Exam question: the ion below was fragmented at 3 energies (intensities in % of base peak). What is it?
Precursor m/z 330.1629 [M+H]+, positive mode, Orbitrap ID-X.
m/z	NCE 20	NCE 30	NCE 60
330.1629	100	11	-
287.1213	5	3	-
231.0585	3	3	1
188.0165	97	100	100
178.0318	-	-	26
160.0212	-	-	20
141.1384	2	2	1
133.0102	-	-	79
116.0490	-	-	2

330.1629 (C18H24N3OS+) dominates at low energy and 188.0165 (C10H6NOS+) at high energy.
FRAGMENTS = 188.0165 C10H6NOS+, 160.0212 C9H6NS+
FORMULA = C18H23N3OS
SMILES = CC(C)CN1CCN(C(=O)c2ccc(-c3cccs3)nc2)CC1
NAME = 1-(2-METHYLPROPYL)-4-[6-(THIOPHEN-2-YL)PYRIDINE-3-CARBONYL]PIPERAZINE
